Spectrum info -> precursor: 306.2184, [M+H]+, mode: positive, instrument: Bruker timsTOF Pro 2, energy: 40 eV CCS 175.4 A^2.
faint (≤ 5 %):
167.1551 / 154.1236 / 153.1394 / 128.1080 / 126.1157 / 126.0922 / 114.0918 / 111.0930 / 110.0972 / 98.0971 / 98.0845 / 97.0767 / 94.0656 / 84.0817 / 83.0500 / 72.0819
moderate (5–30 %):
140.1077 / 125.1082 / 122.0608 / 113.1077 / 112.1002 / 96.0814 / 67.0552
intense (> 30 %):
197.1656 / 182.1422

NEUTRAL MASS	305.2103
FORMULA	C17H27N3O2
FRAGMENTS	197.1656 C11H21N2O+, 182.1422 C10H18N2O+, 122.0608 C7H8NO+
SMILES	CC1CN(C2CCOCC2)CCN1Cc1ncc(C2CC2)o1
NAME	(2R)-1-[(5-cyclopropyl-1,3-oxazol-2-yl)methyl]-2-methyl-4-(oxan-4-yl)piperazine
